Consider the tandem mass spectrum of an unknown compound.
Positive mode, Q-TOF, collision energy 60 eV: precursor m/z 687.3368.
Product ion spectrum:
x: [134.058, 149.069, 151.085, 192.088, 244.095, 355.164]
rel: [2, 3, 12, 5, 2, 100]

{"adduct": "[2M+Na]+", "formula": "C18H24N2O4", "smiles": "CC1(C)Cc2cccc(OCC(=O)NC3CCCCNC3=O)c2O1"}
